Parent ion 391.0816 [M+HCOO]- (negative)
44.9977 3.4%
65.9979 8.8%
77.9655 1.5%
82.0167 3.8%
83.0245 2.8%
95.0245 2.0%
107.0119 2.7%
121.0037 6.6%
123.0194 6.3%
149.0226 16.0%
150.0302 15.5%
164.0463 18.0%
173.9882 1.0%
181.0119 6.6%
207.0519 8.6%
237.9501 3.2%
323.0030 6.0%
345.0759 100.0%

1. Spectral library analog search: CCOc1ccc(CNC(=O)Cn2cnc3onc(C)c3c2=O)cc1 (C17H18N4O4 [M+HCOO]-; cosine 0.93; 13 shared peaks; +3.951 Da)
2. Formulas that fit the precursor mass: C16H15ClN4O3 (+0.4 ppm), C15H15N4O4P (+0.9 ppm), C14H16F6OS (+2.3 ppm), C14H11FN6O4 (+2.4 ppm); 57 CHNOPSFCl formulas within 5 ppm
3. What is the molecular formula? C16H15ClN4O3
4. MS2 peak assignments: 345.0759 C16H14ClN4O3-; 207.0519 C8H7N4O3-; 164.0463 C7H6N3O2-; 150.0302 C6H4N3O2-; 121.0037 C5HN2O2-
5. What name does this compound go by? N-[2-(2-CHLOROPHENYL)ETHYL]-2-{3-METHYL-4-OXO-4H,5H-[1,2]OXAZOLO[5,4-D]PYRIMIDIN-5-YL}ACETAMIDE
6. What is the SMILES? c12ncn(CC(=O)NCCc3ccccc3Cl)c(=O)c1c(C)no2
7. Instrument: Orbitrap ID-X, MSn scans merged into one pseudo-MS2
8. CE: NCE 15/20/40/60 merged
